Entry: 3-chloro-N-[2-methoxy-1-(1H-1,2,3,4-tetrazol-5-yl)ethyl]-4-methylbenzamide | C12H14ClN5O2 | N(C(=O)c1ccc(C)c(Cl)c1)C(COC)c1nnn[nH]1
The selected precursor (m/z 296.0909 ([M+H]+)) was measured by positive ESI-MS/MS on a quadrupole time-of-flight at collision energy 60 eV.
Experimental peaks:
(89.039, 359) | (99.000, 211) | (125.016, 1000) | (139.031, 37)
